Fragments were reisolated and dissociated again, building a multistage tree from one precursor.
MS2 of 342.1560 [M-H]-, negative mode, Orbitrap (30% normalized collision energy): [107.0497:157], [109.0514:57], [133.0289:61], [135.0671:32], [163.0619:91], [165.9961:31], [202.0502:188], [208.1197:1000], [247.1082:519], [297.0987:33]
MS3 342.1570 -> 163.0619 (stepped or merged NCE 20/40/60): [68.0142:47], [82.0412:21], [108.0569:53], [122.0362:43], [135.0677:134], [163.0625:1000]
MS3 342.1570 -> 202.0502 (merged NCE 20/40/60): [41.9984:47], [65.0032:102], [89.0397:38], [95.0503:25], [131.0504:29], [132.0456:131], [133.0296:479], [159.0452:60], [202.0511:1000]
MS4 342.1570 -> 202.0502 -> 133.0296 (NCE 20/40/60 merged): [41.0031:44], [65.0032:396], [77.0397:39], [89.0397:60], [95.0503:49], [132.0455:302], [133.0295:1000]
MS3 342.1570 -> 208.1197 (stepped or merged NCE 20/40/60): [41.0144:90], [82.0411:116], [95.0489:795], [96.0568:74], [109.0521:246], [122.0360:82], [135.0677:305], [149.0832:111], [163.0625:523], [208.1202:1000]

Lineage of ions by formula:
C17H20N5O3- -(C10H13NO2)-> C7H7N4O-
C17H20N5O3- -(C6H12N4)-> C11H8NO3- -(C3H3NO)-> C8H5O2-
C17H20N5O3- -(C8H6O2)-> C9H14N5O-
Question: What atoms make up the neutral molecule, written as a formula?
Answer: C17H21N5O3
Question: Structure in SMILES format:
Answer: Oc1cccc(CC(=O)N2Cc3nnc(C)n3CC2C(=O)N(C)C)c1
